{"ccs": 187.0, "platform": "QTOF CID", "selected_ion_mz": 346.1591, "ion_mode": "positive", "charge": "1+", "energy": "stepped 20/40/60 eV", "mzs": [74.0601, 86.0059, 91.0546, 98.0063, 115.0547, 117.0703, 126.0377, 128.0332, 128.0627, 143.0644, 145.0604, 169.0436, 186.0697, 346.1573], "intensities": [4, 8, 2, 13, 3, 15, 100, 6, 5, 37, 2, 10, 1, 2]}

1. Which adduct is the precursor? [M+H]+
2. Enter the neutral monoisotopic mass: 345.1511
3. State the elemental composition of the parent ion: C18H24N3O2S+
4. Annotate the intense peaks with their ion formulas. 169.0436 C7H9N2OS+; 143.0644 C6H11N2S+; 126.0377 C6H8NS+; 117.0703 C9H9+; 98.0063 C4H4NS+
5. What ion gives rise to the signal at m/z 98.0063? C4H4NS+
6. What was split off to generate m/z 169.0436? C11H15NO
7. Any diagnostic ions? 91.0546 = benzyl/tropylium
8. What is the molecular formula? C18H23N3O2S
9. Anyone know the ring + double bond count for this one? 9
10. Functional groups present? urea; benzene ring; thiazole
11. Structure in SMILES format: CCC(NC(=O)NC1CCOC(c2ccccc2)C1)c1nccs1
